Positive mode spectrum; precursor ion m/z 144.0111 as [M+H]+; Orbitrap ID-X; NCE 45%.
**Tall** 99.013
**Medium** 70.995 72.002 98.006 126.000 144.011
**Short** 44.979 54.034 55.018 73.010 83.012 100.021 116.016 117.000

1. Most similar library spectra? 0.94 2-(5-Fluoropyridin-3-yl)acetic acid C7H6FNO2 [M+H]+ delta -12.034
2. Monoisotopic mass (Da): 143.0041
3. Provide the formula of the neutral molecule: C5H5NO2S
4. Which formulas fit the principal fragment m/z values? 126.000 C5H4NOS+; 99.013 C4H5NS+; 98.006 C4H4NS+
5. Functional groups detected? carboxylic acid; thiazole
6. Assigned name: 2-(Thiazol-5-yl)acetic acid
7. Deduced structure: c1ncc(CC(=O)O)s1
